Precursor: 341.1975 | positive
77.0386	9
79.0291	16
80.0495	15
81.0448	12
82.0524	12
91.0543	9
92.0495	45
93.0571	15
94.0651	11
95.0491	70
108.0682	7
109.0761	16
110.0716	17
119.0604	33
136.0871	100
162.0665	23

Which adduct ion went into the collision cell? [M+H]+
Empirical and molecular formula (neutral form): C19H24N4O2
Ion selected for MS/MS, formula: C19H25N4O2+
Interpreted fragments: 162.0665 C8H8N3O+, 136.0871 C7H10N3+, 119.0604 C7H7N2+, 95.0491 C6H7O+, 92.0495 C6H6N+
Substructure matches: urea; furan
SMILES: Cc1ccc(C2CCCCCN2C(=O)Nc2ccc(C3CC3)nn2)o1
Which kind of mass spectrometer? Bruker timsTOF Pro 2
Which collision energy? 60 eV
Collision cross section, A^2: 185.6
